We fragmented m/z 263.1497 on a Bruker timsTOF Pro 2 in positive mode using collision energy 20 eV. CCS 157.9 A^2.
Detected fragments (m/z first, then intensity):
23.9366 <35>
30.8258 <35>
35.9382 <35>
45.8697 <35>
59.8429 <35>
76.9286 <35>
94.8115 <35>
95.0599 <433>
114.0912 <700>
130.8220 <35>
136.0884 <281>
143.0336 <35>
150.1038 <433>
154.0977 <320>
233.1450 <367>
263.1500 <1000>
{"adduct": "[M+H-CH3OH]+", "formula": "C14H22N4O3", "smiles": "CNC(=O)C1(COC)CCCN1C(=O)Cc1cc(C)[nH]n1"}
